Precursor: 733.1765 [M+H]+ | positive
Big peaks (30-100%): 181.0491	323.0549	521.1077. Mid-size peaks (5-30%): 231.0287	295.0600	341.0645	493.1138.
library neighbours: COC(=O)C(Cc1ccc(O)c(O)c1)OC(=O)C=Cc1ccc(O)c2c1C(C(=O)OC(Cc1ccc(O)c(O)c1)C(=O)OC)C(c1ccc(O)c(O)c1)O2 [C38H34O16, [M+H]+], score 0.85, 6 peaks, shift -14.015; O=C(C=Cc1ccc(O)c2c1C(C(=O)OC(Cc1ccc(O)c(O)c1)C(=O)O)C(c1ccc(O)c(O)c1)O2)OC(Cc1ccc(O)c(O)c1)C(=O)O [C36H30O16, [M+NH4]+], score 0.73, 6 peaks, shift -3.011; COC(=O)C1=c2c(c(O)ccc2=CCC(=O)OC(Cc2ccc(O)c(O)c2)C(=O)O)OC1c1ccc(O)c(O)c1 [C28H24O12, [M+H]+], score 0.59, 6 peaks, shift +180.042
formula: C37H32O16
class: Phenylpropanoids and polyketides / 2-arylbenzofuran flavonoids
name: 9''-Methyl salvianolate B
smiles: COC(=O)C(Cc1ccc(O)c(O)c1)OC(=O)C1c2c(C=CC(=O)OC(Cc3ccc(O)c(O)c3)C(=O)O)ccc(O)c2OC1c1ccc(O)c(O)c1
instrument: Orbitrap ID-X
collision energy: NCE 15%
